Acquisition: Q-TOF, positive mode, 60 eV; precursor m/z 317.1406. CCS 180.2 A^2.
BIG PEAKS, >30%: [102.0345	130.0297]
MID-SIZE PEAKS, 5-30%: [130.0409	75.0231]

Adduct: [M+H]+
Formula: C19H16N4O
Smiles: N#Cc1ccc(C(=O)NCc2ccc(Cn3cccn3)cc2)cc1
Name: 4-cyano-N-({4-[(1H-pyrazol-1-yl)methyl]phenyl}methyl)benzamide
